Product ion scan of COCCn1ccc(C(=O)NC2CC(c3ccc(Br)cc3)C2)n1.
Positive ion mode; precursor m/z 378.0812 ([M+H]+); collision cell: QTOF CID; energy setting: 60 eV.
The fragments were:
95.0247(0.33) [C4H3N2O+]
109.0407(0.03) [C5H5N2O+]
115.0552(0.62) [C9H7+]
127.0548(0.10) [C10H7+]
128.0631(0.39) [C10H8+]
129.0707(1.00) [C10H9+]
130.0782(0.59) [C10H10+]
153.0664(0.30) [C7H9N2O2+]
168.9656(0.06) [C7H6Br+]
